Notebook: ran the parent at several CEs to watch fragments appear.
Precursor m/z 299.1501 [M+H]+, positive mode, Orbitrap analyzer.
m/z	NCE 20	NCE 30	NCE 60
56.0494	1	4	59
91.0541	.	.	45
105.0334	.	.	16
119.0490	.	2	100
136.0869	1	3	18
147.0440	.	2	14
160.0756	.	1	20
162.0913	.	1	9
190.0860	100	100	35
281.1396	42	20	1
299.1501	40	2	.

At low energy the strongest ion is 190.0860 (C11H12NO2+), but at high energy 119.0490 (C8H7O+) outgrows it.
FRAGMENTS	281.1396 C16H17N4O+, 190.0860 C11H12NO2+, 160.0756 C10H10NO+, 147.0440 C9H7O2+, 136.0869 C7H10N3+, 119.0490 C8H7O+, 105.0334 C7H5O+, 91.0541 C7H7+
FORMULA	C16H18N4O2
SMILES	Cc1cnc(NCCN2Cc3ccccc3OCC2=O)nc1
